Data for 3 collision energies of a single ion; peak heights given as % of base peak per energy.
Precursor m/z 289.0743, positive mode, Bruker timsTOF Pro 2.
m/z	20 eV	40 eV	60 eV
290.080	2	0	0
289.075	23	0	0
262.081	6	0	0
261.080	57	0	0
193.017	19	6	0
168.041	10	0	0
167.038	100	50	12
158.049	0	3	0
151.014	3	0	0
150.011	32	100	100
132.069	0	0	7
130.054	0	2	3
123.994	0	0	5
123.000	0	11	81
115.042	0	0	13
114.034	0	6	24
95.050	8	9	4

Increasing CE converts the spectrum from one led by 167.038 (C8H8ClN2+) to one led by 150.011 (C8H5ClN+).
adduct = [M+H]+
formula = C15H13ClN2O2
smiles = N#Cc1cc(Cl)ccc1CN1C(=O)CC2(CCC2)C1=O
name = 5-chloro-2-({5,7-dioxo-6-azaspiro[3.4]octan-6-yl}methyl)benzonitrile
